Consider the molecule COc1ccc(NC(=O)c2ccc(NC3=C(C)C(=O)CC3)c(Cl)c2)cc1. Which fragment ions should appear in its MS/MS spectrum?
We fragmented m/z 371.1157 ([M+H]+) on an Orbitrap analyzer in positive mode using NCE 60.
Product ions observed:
mass/charge	Height
109.0522	2
122.0602	4
138.9946	3
178.0421	2
184.0760	3
185.0840	5
220.0529	7
221.0607	87
248.0477	100
253.0507	16
